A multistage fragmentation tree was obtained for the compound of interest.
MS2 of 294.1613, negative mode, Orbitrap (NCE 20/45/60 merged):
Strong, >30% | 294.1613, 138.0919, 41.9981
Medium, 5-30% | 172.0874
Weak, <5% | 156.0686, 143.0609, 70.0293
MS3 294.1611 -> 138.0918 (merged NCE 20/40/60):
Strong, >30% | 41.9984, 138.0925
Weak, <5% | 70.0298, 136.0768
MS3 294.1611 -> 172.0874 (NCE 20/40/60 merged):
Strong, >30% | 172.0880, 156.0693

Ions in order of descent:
C18H20N3O- -(C10H8N2)-> C8H12NO-
C18H20N3O- -(C8H10O)-> C10H10N3-
Q: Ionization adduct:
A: [M-H]-
Q: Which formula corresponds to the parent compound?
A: C18H21N3O
Q: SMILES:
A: O=C(NCc1ccc(-c2cnc[nH]2)cc1)C1CC12CCCC2
